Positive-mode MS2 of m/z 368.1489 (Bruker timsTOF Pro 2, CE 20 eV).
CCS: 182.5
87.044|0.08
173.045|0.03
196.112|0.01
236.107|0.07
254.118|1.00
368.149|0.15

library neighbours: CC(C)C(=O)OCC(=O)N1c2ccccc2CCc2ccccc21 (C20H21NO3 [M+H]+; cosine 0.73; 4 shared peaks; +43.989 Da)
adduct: [M+H]+
formula: C21H21NO5
fragments: 254.118 C16H16NO2+, 236.107 C16H14NO+, 87.044 C4H7O2+
smiles: O=C(OCC(=O)N1c2ccccc2CCc2ccccc21)C1COCCO1
